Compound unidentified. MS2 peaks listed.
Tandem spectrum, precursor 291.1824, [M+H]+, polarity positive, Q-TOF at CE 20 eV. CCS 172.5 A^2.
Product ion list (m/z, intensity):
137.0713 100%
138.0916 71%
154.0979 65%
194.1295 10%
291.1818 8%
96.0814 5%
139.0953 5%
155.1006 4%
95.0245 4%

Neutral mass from [M+H]+: 291.1824 - 1.0073 = 290.1751 Da.
Tolerance 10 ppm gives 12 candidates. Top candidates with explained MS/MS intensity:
C8H22N10S +0.6 ppm, 96%
C15H22N4O2 +2.9 ppm, 96%
C10H23ClN8 +5.9 ppm, 96%
C8H19FN10O +8.2 ppm, 96%
C10H20F2N8 -9.6 ppm, 96%
Both C15H22N4O2 and C8H22N10S annotate the same product ions, yet the formula is C15H22N4O2 (+2.9 ppm, RDBE 7).
Taking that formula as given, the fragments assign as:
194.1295 C10H16N3O+, loss of C5H7NO
154.0979 C7H12N3O+, loss of C8H11NO
138.0916 C8H12NO+, loss of C7H11N3O
137.0713 C7H9N2O+, loss of C8H14N2O
96.0814 C6H10N+, loss of C9H13N3O2
Fragment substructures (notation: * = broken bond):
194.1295 *C(C)(C)NC(=O)c1ccn(C(C)C)n1
154.0979 *NC(=O)c1ccn(C(C)C)n1
138.0916 *C(C)(C)c1c(C)noc1C
137.0713 *C(=O)c1ccn(C(C)C)n1
Compound: N-[2-(3,5-dimethyl-1,2-oxazol-4-yl)propan-2-yl]-1-(propan-2-yl)-1H-pyrazole-3-carboxamide. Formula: C15H22N4O2. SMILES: Cc1noc(C)c1C(C)(C)NC(=O)c1ccn(C(C)C)n1.
